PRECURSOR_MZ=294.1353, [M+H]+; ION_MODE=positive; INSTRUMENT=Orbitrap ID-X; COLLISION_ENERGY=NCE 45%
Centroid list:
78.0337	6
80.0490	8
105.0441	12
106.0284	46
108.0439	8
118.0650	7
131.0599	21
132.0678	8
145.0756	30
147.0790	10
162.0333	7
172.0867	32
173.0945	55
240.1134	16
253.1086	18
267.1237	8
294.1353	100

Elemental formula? C16H15N5O
Best-matching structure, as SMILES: Cc1nccn1-c1ccc(CNC(=O)c2cccnc2)cn1
